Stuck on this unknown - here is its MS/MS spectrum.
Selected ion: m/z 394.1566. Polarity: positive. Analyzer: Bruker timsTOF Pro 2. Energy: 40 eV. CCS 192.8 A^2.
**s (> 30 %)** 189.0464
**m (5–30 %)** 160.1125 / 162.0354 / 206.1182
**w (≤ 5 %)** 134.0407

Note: [M+H]+ assumed; M = 394.1566 - 1.0073 = 393.1493 Da.
Of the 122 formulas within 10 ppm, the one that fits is C22H20FN3O3 (+1.2 ppm, RDBE 14).
Key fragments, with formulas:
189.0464 C10H6FN2O+, loss of C12H15NO2
160.1125 C11H14N+, loss of C11H7FN2O3
Rough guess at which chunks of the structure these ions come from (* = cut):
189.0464 *C(=O)c1c[nH]nc1-c1ccc(F)cc1
160.1125 *N1CCC(*)(c2ccccc2)CC1
Answer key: 1-[3-(4-fluorophenyl)-1H-pyrazole-4-carbonyl]-4-phenylpiperidine-4-carboxylic acid (C22H20FN3O3); SMILES O=C(c1c[nH]nc1-c1ccc(F)cc1)N1CCC(C(=O)O)(c2ccccc2)CC1
